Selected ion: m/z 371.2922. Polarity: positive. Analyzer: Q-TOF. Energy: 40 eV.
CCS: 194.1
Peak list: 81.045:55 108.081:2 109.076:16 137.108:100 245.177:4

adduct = [M+H]+
formula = C21H34N6
groups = secondary amine, tertiary amine, piperidine, imidazole, pyrazole
smiles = C1CC2(CCN1)CC2N(Cc1cnn(CC(C)C)c1)Cc1nccn1CC
